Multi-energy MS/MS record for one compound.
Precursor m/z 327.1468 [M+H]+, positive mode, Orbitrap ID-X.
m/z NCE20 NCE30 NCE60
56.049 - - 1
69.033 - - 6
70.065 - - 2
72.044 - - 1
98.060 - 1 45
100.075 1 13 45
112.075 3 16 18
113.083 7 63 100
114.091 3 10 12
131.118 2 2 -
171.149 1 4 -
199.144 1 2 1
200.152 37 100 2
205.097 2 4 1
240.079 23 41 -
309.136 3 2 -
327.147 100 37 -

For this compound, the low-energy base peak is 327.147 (C16H24ClN2O3+) and the high-energy base peak is 113.083 (C6H11NO+).
{"fragments": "240.079 C12H15ClNO2+, 200.152 C10H20N2O2+, 114.091 C6H12NO+, 113.083 C6H11NO+, 112.075 C6H10NO+, 100.075 C5H10NO+, 98.060 C5H8NO+", "formula": "C16H23ClN2O3", "smiles": "CC(C)(Oc1ccc(Cl)cc1)C(=O)NCCN1CCOCC1", "name": "2-(4-chlorophenoxy)-2-methyl-N-(2-morpholin-4-ylethyl)propanamide"}
